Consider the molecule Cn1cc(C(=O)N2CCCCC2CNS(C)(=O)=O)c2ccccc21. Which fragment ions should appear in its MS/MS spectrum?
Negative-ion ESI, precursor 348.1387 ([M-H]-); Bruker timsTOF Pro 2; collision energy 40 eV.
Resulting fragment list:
strong (>30%): 93.9969
medium (5-30%): 63.9627 78.9737 78.9861 348.1399
weak (<5%): 64.9706 91.9811 130.0656 189.0711 241.1351 270.1614
CCS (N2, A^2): 184.5
